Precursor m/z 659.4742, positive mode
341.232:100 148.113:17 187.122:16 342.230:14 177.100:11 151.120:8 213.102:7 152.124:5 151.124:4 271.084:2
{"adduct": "[2M+Na]+", "neutral_mass": "318.2420", "formula": "C18H30N4O", "fragments": "341.232 C18H30N4NaO+; 187.122 C12H15N2+; 177.100 C8H14N2NaO+; 151.120 C7H16N2Na+; 148.113 C10H14N+", "smiles": "Cc1ccc(CNC(=O)NC2CCC(N(C)C)C2)c(N(C)C)c1", "instrument": "Bruker timsTOF Pro 2", "collision_energy": "40 eV", "ccs": "261.1"}
